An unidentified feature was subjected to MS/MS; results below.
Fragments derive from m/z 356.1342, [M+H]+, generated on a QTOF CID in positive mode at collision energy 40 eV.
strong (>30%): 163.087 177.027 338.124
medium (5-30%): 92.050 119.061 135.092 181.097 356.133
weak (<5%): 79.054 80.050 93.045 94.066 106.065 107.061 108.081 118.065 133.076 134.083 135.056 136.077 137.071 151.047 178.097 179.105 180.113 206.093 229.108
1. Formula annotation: C15H16F3N5O2
2. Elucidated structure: O=C(Nc1ccc(N2CCOCC2)cn1)c1cnn(CC(F)(F)F)c1
